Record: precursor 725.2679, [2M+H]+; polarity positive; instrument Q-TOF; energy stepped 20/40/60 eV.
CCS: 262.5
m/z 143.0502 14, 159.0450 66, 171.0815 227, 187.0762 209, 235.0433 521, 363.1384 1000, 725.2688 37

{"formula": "C18H22N2O4S", "fragments": "235.0433 C12H11O3S+, 171.0815 C12H11O+", "smiles": "CCOc1ccc(S(=O)(=O)NC2CCN(C)C(=O)C2)c2ccccc12", "name": "4-ethoxy-N-(1-methyl-2-oxopiperidin-4-yl)naphthalene-1-sulfonamide"}
